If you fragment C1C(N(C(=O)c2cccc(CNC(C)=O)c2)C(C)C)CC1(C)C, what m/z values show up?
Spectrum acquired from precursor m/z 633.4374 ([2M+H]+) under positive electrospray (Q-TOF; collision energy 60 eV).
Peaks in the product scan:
# big peaks
176.0713
# mid-size peaks
317.2232, 235.1449, 119.0493
# small peaks
275.1772, 176.1071
Ion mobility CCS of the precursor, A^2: 251.7
